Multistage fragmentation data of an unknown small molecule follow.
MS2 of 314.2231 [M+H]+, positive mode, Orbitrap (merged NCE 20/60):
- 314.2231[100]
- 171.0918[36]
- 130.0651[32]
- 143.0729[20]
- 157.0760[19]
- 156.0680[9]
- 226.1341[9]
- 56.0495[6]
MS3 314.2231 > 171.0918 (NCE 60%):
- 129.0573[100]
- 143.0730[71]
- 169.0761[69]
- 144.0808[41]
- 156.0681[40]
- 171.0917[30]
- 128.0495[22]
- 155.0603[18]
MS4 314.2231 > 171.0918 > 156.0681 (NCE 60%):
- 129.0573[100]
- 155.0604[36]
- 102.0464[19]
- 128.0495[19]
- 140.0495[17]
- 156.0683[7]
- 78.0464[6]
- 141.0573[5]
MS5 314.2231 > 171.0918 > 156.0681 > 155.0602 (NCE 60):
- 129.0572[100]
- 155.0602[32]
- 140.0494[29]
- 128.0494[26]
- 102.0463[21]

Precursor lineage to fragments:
C19H28N3O+ -(C8H17NO)-> C11H11N2+ -(CH3)-> C10H8N2+ -(H)-> C10H7N2+
What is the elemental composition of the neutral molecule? C19H27N3O. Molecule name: 3,3-dimethyl-1-[4-(quinolin-4-yl)piperazin-1-yl]butan-2-ol. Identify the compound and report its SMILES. CC(C)(C)C(O)CN1CCN(c2ccnc3ccccc23)CC1.
